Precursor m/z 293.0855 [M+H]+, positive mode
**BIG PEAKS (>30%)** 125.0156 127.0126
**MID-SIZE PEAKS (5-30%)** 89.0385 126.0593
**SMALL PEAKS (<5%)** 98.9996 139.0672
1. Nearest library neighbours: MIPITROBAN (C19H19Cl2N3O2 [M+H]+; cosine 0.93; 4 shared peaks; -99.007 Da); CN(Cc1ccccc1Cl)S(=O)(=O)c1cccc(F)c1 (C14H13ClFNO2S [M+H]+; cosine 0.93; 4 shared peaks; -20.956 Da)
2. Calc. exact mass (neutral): 292.0779
3. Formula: C15H14ClFN2O
4. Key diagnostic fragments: 125.0156 = chlorobenzyl
5. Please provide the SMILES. CC(=O)Nc1cc(NCc2ccccc2Cl)ccc1F
6. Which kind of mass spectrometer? Bruker timsTOF Pro 2
7. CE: 40 eV
8. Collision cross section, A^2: 164.4
